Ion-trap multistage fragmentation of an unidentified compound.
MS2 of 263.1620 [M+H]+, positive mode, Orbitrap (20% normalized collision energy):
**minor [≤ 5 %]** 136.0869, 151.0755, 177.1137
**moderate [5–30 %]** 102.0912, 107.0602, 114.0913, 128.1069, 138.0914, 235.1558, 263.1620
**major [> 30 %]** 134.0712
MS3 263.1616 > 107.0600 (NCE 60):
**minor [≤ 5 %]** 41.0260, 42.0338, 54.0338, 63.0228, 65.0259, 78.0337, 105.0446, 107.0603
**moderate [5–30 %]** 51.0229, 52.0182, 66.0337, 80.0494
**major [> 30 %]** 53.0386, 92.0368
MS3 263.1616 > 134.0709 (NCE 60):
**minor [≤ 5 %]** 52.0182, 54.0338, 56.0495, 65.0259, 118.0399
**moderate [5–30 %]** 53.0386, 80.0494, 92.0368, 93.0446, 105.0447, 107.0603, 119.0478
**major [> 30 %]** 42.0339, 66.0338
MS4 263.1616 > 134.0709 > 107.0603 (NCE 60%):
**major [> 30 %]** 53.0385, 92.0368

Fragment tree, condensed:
C12H19N6O+ -(C5H11N3O)-> C7H8N3+ -(CHN)-> C6H7N2+
- Formula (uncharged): C12H18N6O
- Give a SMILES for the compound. CC1COCCN1Cc1cn(-c2cnn(C)c2)nn1
